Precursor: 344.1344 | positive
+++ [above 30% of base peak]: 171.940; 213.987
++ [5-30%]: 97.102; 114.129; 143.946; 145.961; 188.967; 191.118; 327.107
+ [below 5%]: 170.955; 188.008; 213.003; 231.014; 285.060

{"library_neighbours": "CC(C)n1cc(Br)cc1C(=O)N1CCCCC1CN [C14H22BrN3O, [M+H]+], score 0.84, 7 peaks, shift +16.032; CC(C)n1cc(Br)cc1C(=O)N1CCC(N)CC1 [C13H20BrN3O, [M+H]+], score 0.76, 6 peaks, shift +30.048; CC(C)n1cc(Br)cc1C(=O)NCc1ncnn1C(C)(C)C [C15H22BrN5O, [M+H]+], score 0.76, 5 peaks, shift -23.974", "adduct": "[M+H]+", "neutral_mass": "343.1259", "formula": "C15H26BrN3O", "name": "N-(1-amino-2,4-dimethylpentan-2-yl)-4-bromo-1-(propan-2-yl)-1H-pyrrole-2-carboxamide", "smiles": "Brc1cc(C(=O)NC(C)(CN)CC(C)C)n(C(C)C)c1", "instrument": "Bruker timsTOF Pro 2", "collision_energy": "40 eV", "ccs": "183.0"}
